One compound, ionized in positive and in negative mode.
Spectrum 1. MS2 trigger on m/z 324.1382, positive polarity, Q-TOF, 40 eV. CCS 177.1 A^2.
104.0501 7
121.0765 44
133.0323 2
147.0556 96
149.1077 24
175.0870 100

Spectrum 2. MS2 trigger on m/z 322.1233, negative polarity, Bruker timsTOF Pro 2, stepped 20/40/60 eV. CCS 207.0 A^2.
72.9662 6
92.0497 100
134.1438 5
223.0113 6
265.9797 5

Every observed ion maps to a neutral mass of 323.1309 from 324.1382 as [M+H]+, 323.1306 from 322.1233 as [M-H]-.
{"formula": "C15H21N3O3S", "fragments": "from the [M+H]+ precursor, 175.0870 C10H11N2O+; 149.1077 C9H13N2+; 147.0556 C8H7N2O+; 121.0765 C7H9N2+; 104.0501 C7H6N+", "smiles": "CC1(NC(=O)Nc2ccc(C3CCC3)cn2)CCS(=O)(=O)C1"}
